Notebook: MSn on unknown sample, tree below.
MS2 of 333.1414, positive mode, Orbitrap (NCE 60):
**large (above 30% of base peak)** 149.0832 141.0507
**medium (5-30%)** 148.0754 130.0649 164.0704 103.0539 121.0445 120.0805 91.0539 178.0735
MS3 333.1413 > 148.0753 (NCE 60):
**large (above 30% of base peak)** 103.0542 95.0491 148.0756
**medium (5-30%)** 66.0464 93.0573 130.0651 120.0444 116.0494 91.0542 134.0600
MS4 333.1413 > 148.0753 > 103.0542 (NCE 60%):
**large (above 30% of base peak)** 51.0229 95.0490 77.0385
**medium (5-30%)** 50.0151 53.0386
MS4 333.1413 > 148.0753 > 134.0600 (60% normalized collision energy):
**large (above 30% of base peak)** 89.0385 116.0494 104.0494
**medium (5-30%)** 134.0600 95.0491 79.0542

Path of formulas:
C18H19F2N2O2+ -(C9H9F2NO)-> C9H10NO+ -(CH3NO)-> C8H7+
C18H19F2N2O2+ -(C9H9F2NO)-> C9H10NO+ -(CH2)-> C8H8NO+
1. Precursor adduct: [M+H]+
2. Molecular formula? C18H18F2N2O2
3. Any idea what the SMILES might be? O=C(NCCc1cccc(F)c1F)c1cc(=O)[nH]c2c1CCCC2
